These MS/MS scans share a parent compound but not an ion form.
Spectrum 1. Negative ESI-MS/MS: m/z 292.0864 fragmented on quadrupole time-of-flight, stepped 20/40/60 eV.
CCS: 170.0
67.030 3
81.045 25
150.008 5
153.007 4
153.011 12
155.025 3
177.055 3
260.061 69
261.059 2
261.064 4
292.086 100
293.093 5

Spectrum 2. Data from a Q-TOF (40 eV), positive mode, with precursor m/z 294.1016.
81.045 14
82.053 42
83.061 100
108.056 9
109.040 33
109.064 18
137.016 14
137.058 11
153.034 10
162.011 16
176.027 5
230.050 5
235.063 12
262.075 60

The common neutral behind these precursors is 293.0937 from 292.0864 as [M-H]-; 293.0943 from 294.1016 as [M+H]+.
- Provide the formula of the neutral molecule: C14H16ClN3O2
- Give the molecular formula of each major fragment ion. from the [M+H]+ precursor, 262.075 C13H13ClN3O+; 162.011 C9H5ClN+; 109.040 C5H5N2O+; 83.061 C4H7N2+; 82.053 C4H6N2+
- Suggested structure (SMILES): COC(CNC(=O)c1cncn1C)c1ccc(Cl)cc1
